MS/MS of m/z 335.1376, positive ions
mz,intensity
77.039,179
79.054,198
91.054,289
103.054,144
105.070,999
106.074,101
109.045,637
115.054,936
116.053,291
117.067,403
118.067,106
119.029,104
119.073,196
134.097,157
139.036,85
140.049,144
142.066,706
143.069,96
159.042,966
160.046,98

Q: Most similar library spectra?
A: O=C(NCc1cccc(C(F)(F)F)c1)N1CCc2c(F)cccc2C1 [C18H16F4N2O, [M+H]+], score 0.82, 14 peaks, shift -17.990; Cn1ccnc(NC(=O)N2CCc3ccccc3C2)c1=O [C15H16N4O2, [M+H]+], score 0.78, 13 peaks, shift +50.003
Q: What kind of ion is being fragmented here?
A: [M+H]+
Q: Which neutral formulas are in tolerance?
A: C15H19ClN6O (-1.7 ppm), C18H17F3N2O (+3.1 ppm), C9H24Cl2N6O3 (+4.9 ppm), C16H22N4S2 (+5.2 ppm); 62 CHNOPSFCl formulas within 10 ppm
Q: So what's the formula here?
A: C18H17F3N2O
Q: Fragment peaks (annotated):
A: 159.042 C8H6F3+; 142.066 C10H8N+; 119.073 C8H9N+; 115.054 C9H7+; 109.045 C7H6F+; 105.070 C8H9+; 91.054 C7H7+; 79.054 C6H7+
Q: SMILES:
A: O=C(NCc1cccc(C(F)(F)F)c1)N1CCc2ccccc2C1
Q: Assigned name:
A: N-{[3-(trifluoromethyl)phenyl]methyl}-1,2,3,4-tetrahydroisoquinoline-2-carboxamide
Q: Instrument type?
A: Bruker timsTOF Pro 2
Q: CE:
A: 60 eV
Q: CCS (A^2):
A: 178.3
